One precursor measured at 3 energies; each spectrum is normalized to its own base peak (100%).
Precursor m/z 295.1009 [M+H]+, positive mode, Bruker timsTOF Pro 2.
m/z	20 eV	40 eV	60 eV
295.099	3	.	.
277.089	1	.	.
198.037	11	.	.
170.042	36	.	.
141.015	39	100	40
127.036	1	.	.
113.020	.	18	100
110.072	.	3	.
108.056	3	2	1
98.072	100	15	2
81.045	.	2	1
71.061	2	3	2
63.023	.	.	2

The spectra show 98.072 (C4H8N3+) as the strongest signal at low energy, with 113.020 (C6H3F2+) taking its place at high energy.
FORMULA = C13H12F2N4O2
SMILES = Cn1cc(NC(=O)CNC(=O)c2cc(F)cc(F)c2)cn1
NAME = 2-[(3,5-difluorophenyl)formamido]-N-(1-methyl-1H-pyrazol-4-yl)acetamide
